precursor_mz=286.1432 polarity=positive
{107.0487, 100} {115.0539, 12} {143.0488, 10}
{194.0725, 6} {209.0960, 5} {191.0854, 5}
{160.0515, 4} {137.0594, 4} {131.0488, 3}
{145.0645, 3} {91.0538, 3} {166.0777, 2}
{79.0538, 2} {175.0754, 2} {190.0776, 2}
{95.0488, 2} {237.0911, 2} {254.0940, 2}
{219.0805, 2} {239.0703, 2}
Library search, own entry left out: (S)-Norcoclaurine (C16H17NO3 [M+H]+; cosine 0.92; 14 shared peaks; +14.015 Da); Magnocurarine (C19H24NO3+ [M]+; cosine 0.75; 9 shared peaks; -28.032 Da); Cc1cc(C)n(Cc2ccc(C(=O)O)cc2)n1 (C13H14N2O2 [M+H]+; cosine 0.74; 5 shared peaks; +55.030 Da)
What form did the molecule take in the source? [M+H]+
Neutral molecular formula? C17H19NO3
Telltale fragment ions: 107.0487 = hydroxybenzyl, 91.0538 = benzyl/tropylium
Which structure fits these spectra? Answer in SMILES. COc1cc2c(cc1O)C(Cc1ccc(O)cc1)NCC2
Record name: Coclaurine
What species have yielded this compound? Annona muricata, Stephania excentrica, Ziziphus jujuba and others
Instrument: Orbitrap ID-X
CE: NCE 60%
